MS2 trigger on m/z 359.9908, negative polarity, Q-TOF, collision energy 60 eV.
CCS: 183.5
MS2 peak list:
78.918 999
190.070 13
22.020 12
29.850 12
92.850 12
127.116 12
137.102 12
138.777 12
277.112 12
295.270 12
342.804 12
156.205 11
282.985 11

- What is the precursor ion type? [M-H]-
- How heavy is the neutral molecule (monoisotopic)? 360.9983
- Composition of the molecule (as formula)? C13H16BrNO4S
- Substructure-indicative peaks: 78.918 = bromide
- Compound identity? 2-[4-(3-bromo-4-methylthiophene-2-amido)oxan-4-yl]acetic acid
- Best-matching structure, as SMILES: C1COCCC1(CC(=O)O)NC(=O)c1scc(C)c1Br
